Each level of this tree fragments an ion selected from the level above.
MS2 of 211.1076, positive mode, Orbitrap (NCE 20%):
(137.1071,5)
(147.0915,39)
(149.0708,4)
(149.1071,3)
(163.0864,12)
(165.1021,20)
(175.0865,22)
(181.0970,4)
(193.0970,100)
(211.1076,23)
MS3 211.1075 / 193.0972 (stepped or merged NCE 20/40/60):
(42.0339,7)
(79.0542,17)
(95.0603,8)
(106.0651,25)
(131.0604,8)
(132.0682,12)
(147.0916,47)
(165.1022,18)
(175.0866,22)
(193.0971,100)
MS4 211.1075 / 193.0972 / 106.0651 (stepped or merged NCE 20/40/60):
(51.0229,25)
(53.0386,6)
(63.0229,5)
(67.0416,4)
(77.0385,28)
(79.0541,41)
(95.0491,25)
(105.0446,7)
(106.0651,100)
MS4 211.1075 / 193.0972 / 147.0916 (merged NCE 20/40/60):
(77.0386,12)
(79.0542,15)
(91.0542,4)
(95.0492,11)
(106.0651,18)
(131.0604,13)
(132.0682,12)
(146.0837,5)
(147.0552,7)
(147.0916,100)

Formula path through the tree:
C10H15N2O3+, minus H2O gives C10H13N2O2+, minus C3H5NO2 gives C7H8N+
C10H15N2O3+, minus H2O gives C10H13N2O2+, minus CH2O2 gives C9H11N2+
1. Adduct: [M+H]+
2. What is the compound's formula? C10H14N2O3
3. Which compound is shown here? 1-methyl-3-(oxan-4-yl)-1H-pyrazole-4-carboxylic acid
4. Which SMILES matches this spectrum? Cn1cc(C(=O)O)c(C2CCOCC2)n1
